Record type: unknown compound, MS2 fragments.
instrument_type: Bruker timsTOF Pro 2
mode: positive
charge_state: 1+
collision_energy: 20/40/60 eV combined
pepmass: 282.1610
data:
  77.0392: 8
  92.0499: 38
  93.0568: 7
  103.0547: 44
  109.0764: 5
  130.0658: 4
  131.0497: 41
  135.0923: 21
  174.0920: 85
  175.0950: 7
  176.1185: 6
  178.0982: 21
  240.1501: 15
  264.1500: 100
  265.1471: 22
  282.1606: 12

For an [M+H]+ ion, the uncharged species has mass 282.1610 - 1.0073 = 281.1537 Da.
We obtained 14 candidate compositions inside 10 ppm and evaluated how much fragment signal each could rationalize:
C14H20FN3O2 -0.8 ppm, 64%
C17H19N3O +3.2 ppm, 91%
C7H17F2N9O +4.7 ppm, 81%
Top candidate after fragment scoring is C17H19N3O at +3.2 ppm with RDBE 10.
Here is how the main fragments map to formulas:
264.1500 C17H18N3+, loss of water (H2O)
174.0920 C11H12NO+, loss of C6H8N2
131.0497 C9H7O+, loss of C8H13N3
103.0547 C8H7+, loss of C9H13N3O
92.0499 C6H6N+, loss of C11H14N2O
These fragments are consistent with 7-phenyl-1-[(pyridin-2-yl)methyl]-1,4-diazepan-5-one, C17H19N3O (n1ccccc1CN1CCNC(=O)CC1c1ccccc1).
